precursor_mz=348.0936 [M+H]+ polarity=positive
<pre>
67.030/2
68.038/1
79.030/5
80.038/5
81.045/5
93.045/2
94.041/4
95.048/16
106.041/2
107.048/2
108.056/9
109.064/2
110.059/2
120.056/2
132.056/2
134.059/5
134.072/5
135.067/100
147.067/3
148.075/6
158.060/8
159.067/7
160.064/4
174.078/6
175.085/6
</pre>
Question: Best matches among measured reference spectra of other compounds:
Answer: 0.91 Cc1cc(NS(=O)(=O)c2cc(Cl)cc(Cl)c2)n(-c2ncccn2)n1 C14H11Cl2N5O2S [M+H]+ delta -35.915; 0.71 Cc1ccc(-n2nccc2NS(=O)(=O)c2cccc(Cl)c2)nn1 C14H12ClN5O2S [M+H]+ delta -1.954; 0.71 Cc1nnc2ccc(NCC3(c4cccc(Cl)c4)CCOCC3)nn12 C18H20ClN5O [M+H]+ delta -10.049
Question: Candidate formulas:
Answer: C15H20ClFNO3P (+2.8 ppm), C15H14FN5O2S (+3.2 ppm), C13H14N7O3P (-9.4 ppm); 84 CHNOPSFCl formulas within 10 ppm
Question: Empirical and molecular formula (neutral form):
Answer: C15H14FN5O2S
Question: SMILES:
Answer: Cc1cc(NS(=O)(=O)c2c(C)cccc2F)n(-c2ncccn2)n1
Question: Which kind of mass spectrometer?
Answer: Bruker timsTOF Pro 2
Question: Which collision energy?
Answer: 60 eV
Question: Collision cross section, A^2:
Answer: 175.8
